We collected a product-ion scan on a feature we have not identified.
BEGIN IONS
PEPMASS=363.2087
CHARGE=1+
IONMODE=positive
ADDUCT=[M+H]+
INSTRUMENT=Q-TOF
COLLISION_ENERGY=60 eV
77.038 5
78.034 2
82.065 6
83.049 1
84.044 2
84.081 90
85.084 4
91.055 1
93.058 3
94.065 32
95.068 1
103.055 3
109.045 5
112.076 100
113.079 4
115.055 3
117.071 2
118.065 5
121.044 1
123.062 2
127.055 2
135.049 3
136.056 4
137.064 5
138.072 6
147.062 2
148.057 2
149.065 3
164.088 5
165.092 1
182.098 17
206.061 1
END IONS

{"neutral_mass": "362.2006", "formula": "C20H27FN2O3", "smiles": "CC(C)C(=O)N1CCC(C(=O)N2CCOC(c3cccc(F)c3)C2)CC1"}
